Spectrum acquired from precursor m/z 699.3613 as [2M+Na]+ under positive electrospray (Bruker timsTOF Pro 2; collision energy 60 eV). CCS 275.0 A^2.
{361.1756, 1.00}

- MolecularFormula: C18H22N6O
